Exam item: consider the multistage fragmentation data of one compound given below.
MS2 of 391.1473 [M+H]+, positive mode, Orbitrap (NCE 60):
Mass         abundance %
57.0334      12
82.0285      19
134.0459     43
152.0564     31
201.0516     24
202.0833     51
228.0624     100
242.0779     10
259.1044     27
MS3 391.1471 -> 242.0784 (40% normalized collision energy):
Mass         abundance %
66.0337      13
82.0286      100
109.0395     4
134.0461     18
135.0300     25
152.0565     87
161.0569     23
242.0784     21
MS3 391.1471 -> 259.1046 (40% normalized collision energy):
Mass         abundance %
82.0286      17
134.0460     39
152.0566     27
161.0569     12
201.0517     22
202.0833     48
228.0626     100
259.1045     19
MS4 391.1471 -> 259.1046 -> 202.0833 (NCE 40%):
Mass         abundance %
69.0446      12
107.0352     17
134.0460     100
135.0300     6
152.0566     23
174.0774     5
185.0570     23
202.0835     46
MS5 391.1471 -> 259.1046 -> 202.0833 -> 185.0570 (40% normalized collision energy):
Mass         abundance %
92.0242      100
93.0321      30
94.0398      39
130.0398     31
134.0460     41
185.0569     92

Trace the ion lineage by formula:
C15H19N8O5+ -(C5H11NO4)-> C10H8N7O+
C15H19N8O5+ -(C5H8O4)-> C10H11N8O+ -(C2H3NO)-> C8H8N7+ -(H3N)-> C8H5N6+
Q: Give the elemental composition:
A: C15H18N8O5
Q: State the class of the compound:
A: Nucleosides, nucleotides, and analogues / Purine nucleosides
Q: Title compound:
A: Regadenoson
Q: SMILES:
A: CNC(=O)c1cnn(-c2nc(N)c3ncn(C4OC(CO)C(O)C4O)c3n2)c1
